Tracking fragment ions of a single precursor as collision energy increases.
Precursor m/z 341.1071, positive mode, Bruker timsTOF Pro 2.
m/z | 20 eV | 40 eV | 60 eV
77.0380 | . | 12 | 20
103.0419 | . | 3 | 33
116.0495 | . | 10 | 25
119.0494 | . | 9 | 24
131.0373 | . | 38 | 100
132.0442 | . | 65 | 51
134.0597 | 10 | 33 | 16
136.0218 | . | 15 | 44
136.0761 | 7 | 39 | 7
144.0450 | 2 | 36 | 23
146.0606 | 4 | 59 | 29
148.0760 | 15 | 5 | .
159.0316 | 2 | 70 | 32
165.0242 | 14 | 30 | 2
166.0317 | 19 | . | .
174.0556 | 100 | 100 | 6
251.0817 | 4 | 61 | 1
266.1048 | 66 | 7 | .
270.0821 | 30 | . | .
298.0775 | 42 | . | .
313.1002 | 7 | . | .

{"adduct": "[M+H]+", "fragments": "166.0317 C8H8NOS+; 136.0218 C7H6NS+; 103.0419 C7H5N+; 77.0380 C6H5+", "formula": "C17H16N4O2S", "smiles": "COc1ccc(-n2cc(C(=O)Nc3ccccc3SC)nn2)cc1"}
